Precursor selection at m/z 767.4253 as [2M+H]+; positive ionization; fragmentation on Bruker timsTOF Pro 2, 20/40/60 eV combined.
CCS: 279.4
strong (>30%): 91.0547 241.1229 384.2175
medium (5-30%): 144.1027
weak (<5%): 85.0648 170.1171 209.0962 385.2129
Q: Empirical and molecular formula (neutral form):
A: C23H29NO4
Q: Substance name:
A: N-{1-[4-(benzyloxy)-3-methoxyphenyl]ethyl}-2-(oxan-2-yl)acetamide
Q: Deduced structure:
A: C(=O)(CC1CCCCO1)NC(C)c1ccc(OCc2ccccc2)c(OC)c1
